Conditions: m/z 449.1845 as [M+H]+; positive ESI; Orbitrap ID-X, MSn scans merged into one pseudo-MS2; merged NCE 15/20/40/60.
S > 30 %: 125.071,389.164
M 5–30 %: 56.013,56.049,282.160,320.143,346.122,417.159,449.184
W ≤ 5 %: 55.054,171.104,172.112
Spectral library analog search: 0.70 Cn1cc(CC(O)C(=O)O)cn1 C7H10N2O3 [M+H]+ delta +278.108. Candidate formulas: C21H28N4O5S (-1.8 ppm), C18H38Cl2N2O2S2 (+4.6 ppm), C30H22F2N2 (+4.7 ppm); 105 CHNOPSFCl formulas within 5 ppm. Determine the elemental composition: C21H28N4O5S. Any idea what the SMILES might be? COC(=O)C(C)NC(=O)N1CCCN(C2=NS(=O)(=O)C(c3ccc(C)cc3)=C2C)CC1. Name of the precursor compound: METHYL N-({4-[4-METHYL-5-(4-METHYLPHENYL)-1,1-DIOXIDO-3-ISOTHIAZOLYL]-1,4-DIAZEPAN-1-YL}CARBONYL)ALANINATE.
